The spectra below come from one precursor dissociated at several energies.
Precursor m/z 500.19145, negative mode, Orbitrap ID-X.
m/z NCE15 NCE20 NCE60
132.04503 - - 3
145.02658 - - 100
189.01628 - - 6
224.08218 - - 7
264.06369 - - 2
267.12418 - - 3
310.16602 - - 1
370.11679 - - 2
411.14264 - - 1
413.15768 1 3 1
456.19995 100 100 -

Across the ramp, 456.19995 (C24H25F3N5O-) is the base peak at the low end and 145.02658 (C7H4F3-) at the high end.
By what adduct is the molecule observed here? [M-H]-
Note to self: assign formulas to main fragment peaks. 456.19995 C24H25F3N5O-, 145.02658 C7H4F3-
MolecularFormula: C25H26F3N5O3
Chemical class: Benzenoids > Benzene and substituted derivatives > Anilides
Compound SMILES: CN(C)c1nc(Cc2ccc(NC(=O)c3ccc(C(F)(F)F)cc3)cc2)nc(N(C)C)c1CC(=O)O
